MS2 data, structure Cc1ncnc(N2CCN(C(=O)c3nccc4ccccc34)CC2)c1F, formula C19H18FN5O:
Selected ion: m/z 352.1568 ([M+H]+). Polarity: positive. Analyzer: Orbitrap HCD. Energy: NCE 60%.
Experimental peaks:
short | 134.0710 [C7H8N3+], 168.0809, 199.0867 [C12H11N2O+]
medium | 127.0663, 154.0772 [C7H9FN3+], 195.0917 [C13H11N2+]
tall | 128.0491 [C9H6N+], 146.0598
